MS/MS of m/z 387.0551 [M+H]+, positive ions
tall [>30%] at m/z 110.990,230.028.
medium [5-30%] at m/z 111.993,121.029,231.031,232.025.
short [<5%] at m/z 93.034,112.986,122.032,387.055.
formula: C19H15ClN2O3S
precursor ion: C19H16ClN2O3S+
fragments: 230.028 C12H8NO2S+; 110.990 C5H3OS+; 93.034 C6H5O+
rdbe: 13
smiles: COc1ccc(Cl)cc1NC(=O)c1ccc(NC(=O)c2cccs2)cc1
instrument: Bruker timsTOF Pro 2
collision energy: 20/40/60 eV combined
ccs: 197.9
